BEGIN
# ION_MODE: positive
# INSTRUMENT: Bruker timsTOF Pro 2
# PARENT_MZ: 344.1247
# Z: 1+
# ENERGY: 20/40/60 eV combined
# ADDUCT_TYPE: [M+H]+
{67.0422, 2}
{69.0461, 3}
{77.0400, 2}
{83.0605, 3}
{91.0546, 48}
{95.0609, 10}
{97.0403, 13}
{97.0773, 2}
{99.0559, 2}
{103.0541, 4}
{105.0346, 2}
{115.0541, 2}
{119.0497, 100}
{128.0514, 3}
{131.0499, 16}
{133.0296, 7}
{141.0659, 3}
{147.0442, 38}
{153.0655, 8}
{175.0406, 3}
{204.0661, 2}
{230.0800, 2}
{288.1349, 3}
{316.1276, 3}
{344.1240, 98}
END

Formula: C17H17N3O5
Name: 3-{3-[(3-methyl-1,2,4-oxadiazol-5-yl)methoxy]azetidine-1-carbonyl}-3,4-dihydro-1H-2-benzopyran-1-one
Smiles: Cc1noc(COC2CN(C(=O)C3Cc4ccccc4C(=O)O3)C2)n1
